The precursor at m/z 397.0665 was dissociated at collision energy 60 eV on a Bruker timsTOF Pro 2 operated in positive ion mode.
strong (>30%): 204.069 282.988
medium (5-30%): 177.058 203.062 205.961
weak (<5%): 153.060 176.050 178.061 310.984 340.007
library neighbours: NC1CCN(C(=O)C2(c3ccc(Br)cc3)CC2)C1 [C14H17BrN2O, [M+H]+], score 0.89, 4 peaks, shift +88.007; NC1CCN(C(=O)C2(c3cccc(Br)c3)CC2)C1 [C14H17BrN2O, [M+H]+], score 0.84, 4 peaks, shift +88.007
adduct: [M+H]+
formula: C19H17BrN4O
smiles: C1CN(C(=O)c2cc(-c3cccnc3)nc3c(Br)cccc23)CC1N
